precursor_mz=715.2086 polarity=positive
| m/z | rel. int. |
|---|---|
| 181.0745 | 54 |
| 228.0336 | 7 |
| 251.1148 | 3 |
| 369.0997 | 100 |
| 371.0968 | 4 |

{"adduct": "[2M+Na]+", "formula": "C16H18N4O3S", "groups": "sulfone, benzene ring, imidazole", "name": "3-({[1-(2-methylphenyl)-1H-imidazol-2-yl]sulfonyl}methyl)-5-(propan-2-yl)-1,2,4-oxadiazole", "smiles": "Cc1ccccc1-n1ccnc1S(=O)(=O)Cc1noc(C(C)C)n1", "instrument": "Bruker timsTOF Pro 2", "collision_energy": "60 eV", "ccs": "254.6"}
